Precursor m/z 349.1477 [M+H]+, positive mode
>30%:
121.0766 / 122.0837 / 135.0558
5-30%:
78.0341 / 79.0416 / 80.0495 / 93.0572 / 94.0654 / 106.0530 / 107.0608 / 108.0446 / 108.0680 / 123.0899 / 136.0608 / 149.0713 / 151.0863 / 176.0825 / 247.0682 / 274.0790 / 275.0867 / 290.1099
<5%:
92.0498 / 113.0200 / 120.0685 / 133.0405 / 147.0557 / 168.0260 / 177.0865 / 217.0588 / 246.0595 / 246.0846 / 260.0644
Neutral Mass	348.1398
Formula	C17H18F2N4O2
Smiles	CNC(=O)C(NC(=O)c1ccc(N(C)C)nc1)c1ccc(F)c(F)c1
Instrument	Bruker timsTOF Pro 2
Collision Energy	60 eV
Ccs	191.0
